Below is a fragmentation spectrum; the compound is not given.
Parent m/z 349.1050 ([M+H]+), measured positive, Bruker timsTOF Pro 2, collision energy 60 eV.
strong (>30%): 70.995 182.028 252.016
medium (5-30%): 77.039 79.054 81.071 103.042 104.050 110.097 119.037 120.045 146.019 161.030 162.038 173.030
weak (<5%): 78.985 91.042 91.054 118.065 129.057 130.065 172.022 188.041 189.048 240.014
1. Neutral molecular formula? C17H20N2O2S2
2. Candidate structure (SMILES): CS(=O)(=O)c1ccc(-c2nc(CN3C4CCC3CC4)cs2)cc1
3. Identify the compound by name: 7-{[2-(4-methanesulfonylphenyl)-1,3-thiazol-4-yl]methyl}-7-azabicyclo[2.2.1]heptane
